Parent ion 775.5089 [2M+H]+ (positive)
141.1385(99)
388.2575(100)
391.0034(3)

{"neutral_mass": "387.2522", "formula": "C22H33N3O3", "fragments": "388.2575 C22H34N3O3+; 141.1385 C8H17N2+", "rdbe": "8", "smiles": "COc1ccc(C2(CNC(=O)N3CCN4CCCCC4C3)CCOCC2)cc1", "instrument": "Bruker timsTOF Pro 2", "collision_energy": "20/40/60 eV combined", "ccs": "281.9"}
